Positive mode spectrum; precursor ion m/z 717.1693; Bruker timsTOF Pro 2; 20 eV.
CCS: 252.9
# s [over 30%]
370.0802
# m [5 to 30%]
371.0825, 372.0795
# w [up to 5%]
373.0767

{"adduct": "[2M+Na]+", "neutral_mass": "347.0904", "formula": "C17H15F2N3OS", "precursor_ion": "C34H30F4N6NaO2S2+"}
